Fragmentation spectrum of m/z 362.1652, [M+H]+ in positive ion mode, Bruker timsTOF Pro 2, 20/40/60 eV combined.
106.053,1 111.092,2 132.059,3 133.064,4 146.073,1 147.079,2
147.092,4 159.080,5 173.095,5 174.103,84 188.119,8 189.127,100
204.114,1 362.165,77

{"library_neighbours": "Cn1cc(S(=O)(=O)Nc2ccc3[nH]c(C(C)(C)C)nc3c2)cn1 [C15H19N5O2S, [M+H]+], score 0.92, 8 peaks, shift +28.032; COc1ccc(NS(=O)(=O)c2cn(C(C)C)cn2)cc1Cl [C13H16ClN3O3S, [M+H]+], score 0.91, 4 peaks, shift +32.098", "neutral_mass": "361.1572", "candidate_formulas": "C17H23N5O2S (+1.9 ppm), C15H25FN3O4P (+3.5 ppm), C11H25F2N5O4S (-4.5 ppm), C16H27NO6S (+5.6 ppm), C16H22F3N3O3 (-9.4 ppm); 67 CHNOPSFCl formulas within 10 ppm", "formula": "C17H23N5O2S", "name": "N-(2-tert-butyl-1H-1,3-benzodiazol-5-yl)-1-propyl-1H-imidazole-4-sulfonamide", "smiles": "c1(NS(=O)(=O)c2cn(CCC)cn2)ccc2[nH]c(C(C)(C)C)nc2c1"}
